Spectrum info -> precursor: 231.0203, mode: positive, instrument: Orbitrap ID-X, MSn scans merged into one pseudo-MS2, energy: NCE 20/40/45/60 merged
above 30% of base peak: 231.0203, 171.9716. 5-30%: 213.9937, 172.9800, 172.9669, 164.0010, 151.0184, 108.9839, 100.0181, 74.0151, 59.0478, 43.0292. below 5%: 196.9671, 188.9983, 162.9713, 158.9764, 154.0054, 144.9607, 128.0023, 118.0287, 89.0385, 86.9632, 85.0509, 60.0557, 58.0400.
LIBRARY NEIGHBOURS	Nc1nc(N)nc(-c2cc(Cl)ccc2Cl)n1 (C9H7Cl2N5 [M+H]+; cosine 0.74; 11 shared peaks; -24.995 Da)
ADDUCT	[M+H]+
FORMULA	C8H8Cl2N4
FRAGMENTS	213.9937 C8H6Cl2N3+, 171.9716 C7H4Cl2N+, 108.9839 C6H2Cl+, 100.0181 C7H2N+, 43.0292 CH3N2+
SMILES	NC(N)=NN=Cc1cccc(Cl)c1Cl
